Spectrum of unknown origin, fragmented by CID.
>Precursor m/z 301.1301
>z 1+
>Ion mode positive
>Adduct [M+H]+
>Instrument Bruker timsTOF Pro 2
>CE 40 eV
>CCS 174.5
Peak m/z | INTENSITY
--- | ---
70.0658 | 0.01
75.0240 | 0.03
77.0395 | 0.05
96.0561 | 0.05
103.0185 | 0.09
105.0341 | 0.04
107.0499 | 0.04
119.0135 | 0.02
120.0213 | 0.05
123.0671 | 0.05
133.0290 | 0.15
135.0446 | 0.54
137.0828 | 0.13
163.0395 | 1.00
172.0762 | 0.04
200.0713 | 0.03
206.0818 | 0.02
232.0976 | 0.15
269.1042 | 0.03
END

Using [M+H]+, the arithmetic 301.1301 - 1.0073 gives 300.1228 Da for M.
36 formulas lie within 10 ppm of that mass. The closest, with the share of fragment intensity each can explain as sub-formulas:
C12H17FN4O4 -1.9 ppm, 98%
C15H16N4O3 +1.9 ppm, 100%
C10H17ClN8O +4.8 ppm, 100%
C9H17N8O2P +5.4 ppm, 100%
Fragment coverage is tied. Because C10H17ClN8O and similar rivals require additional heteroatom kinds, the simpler C15H16N4O3 is chosen (+1.9 ppm; RDBE 10).
Given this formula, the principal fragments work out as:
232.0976 C13H14NO3+, loss of C2H3N3
163.0395 C9H7O3+, loss of C6H10N4
137.0828 C6H9N4+, loss of C9H8O3
135.0446 C8H7O2+, loss of C7H10N4O
133.0290 C8H5O2+, loss of C7H12N4O
Matched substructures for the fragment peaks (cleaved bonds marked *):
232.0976 *CCN(C(=O)c1cccc(C(=O)OC)c1)C(*)C
163.0395 *C(=O)c1cccc(C(=O)OC)c1
137.0828 *N1CCn2cnnc2C1C
135.0446 *c1cccc(C(=O)OC)c1
Hence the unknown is C1(C)c2nncn2CCN1C(=O)c1cccc(C(=O)OC)c1, corresponding to C15H16N4O3.
